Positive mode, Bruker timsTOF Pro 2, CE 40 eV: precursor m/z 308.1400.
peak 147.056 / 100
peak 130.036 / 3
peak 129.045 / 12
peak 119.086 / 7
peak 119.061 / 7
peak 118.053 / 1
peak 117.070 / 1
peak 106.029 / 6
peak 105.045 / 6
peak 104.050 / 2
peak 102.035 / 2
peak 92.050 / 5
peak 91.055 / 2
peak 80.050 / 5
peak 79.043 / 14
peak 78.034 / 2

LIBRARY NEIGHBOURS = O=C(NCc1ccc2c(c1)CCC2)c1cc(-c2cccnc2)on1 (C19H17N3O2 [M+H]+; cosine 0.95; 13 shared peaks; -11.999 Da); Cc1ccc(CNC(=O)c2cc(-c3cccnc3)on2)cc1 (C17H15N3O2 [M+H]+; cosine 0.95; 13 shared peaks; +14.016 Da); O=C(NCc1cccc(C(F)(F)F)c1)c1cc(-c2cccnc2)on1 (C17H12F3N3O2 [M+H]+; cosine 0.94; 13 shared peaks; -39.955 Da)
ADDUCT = [M+H]+
FORMULA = C18H17N3O2
PRECURSOR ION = C18H18N3O2+
GROUPS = amide; benzene ring; pyridine
NAME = N-[(4-ethylphenyl)methyl]-5-(pyridin-3-yl)-1,2-oxazole-3-carboxamide
SMILES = CCc1ccc(CNC(=O)c2cc(-c3cccnc3)on2)cc1
